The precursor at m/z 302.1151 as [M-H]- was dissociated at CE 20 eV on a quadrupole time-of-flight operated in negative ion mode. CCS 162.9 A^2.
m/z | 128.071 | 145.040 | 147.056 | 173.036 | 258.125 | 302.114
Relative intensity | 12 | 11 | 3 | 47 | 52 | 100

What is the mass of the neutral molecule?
303.1219
Possible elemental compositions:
C15H17N3O4 (+1.6 ppm), C13H22NO5P (-3.9 ppm), C10H17F4N3O3 (+5.8 ppm), C15H17F4NO (-7.4 ppm); 37 CHNOPSFCl formulas within 10 ppm
Which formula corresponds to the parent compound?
C15H17N3O4
What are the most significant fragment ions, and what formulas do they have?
258.125 C14H16N3O2-; 173.036 C9H5N2O2-; 145.040 C8H5N2O-; 128.071 C6H10NO2-
Structure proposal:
O=C(O)C1CCCN(C(=O)Cn2c(=O)[nH]c3ccccc32)C1
